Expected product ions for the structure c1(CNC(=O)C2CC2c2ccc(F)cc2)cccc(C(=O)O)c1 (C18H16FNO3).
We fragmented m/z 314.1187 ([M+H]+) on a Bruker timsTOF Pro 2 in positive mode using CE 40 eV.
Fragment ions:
+++ 30-100%: 135.045
++ 5-30%: 107.050,134.060,135.060,145.045,163.056,185.077,196.069
Ion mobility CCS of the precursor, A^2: 179.8
